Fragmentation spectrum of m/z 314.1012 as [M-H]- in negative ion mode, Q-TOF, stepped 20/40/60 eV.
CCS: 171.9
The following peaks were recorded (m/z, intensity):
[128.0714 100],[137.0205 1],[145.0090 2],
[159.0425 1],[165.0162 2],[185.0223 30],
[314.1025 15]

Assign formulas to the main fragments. 185.0223 C9H4F3O-; 128.0714 C6H10NO2-
What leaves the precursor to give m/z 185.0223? C6H11NO2
What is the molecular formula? C15H16F3NO3
Rings/DBs: 7
Structural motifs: carboxylic acid, amide, benzene ring, piperidine, trifluoromethyl
Q: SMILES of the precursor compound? O=C(O)C1CCCN(C(=O)Cc2ccc(C(F)(F)F)cc2)C1
Any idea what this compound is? 1-{2-[4-(trifluoromethyl)phenyl]acetyl}piperidine-3-carboxylic acid
